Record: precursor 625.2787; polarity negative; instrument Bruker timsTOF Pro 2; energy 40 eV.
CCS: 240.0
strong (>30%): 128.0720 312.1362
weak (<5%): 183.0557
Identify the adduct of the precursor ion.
[2M-H]-
Predicted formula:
C17H19N3O3
RDBE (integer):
10
Which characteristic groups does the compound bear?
carboxylic acid, amide, benzene ring, piperidine, pyrazole
Resolved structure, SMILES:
O=C(O)C1CCN(C(=O)Cc2ccc(-n3cccn3)cc2)CC1
